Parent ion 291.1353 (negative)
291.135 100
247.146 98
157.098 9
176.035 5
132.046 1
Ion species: [M-H]-. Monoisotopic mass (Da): 292.1423. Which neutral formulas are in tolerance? C15H26ClFS (-0.7 ppm), C15H20N2O4 (+0.9 ppm), C13H25O5P (-4.7 ppm), C14H23F2O2P (+7.5 ppm), C13H17FN6O (-7.6 ppm); 23 CHNOPSFCl formulas within 10 ppm. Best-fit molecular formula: C15H20N2O4. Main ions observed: 247.146 C14H19N2O2-; 176.035 C9H6NO3-; 157.098 C7H13N2O2-. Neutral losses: CO2 (carbon dioxide) to 247.146. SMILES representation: C(=O)(NCc1ccc(C(=O)O)cc1)N(C)C1CCOCC1. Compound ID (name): 4-({[methyl(oxan-4-yl)carbamoyl]amino}methyl)benzoic acid. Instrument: Bruker timsTOF Pro 2. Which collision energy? stepped 20/40/60 eV. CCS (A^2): 186.3.
